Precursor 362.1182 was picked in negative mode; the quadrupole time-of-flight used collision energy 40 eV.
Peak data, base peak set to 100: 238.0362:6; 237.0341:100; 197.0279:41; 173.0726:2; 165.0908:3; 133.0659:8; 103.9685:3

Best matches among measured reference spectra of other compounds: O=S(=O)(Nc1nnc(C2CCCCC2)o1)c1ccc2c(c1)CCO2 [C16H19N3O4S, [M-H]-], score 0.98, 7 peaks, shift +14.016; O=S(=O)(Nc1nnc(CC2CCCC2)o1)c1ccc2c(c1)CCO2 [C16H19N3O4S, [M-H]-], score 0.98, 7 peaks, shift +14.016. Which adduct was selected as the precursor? [M-H]-. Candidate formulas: C17H21N3O4S (+0.5 ppm), C10H21N9O2S2 (-1.3 ppm), C11H24Cl2FN5O3 (+4.0 ppm), C10H26N3O7PS (+7.1 ppm); 90 CHNOPSFCl formulas within 10 ppm. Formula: C17H21N3O4S. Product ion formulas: 197.0279 C9H9O3S-, 133.0659 C9H9O-. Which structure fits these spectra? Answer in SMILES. CC1Cc2cc(S(=O)(=O)Nc3nnc(CC4CCCC4)o3)ccc2O1.
